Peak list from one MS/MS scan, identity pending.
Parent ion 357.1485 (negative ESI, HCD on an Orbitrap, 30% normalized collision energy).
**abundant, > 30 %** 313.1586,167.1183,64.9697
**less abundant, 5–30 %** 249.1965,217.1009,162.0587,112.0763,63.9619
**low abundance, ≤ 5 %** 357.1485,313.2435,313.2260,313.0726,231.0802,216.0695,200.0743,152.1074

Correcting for [M-H]-, the parent compound comes out at 357.1485 + 1.0073 = 358.1558 Da.
Got 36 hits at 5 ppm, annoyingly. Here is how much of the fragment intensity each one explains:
C14H28F2N2O2S2 -0.7 ppm, 95%
C16H26N2O5S -1.3 ppm, 99%
C14H20F2N6O3 -2.0 ppm, 73%
C13H27FN2O6S -4.5 ppm, 95%
Formula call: C16H26N2O5S | -1.3 ppm | RDBE 5
Assigned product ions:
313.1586 C15H25N2O3S-, loss of carbon dioxide (CO2)
162.0587 C6H12NO2S-, loss of C10H13NO3
112.0763 C6H10NO-, loss of C10H15NO4S
64.9697 HO2S-, loss of C16H24N2O3
63.9619 O2S-, loss of C16H25N2O3
Which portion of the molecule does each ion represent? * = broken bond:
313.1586 *C1CCN(S(=O)(=O)C2CN(C(=O)C3CCCC3)C2)C1CC
162.0587 *C1CCN(S(*)(=O)=O)C1CC
112.0763 *N(*)C(=O)C1CCCC1
Result: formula C16H26N2O5S, SMILES CCC1C(C(=O)O)CCN1S(=O)(=O)C1CN(C(=O)C2CCCC2)C1
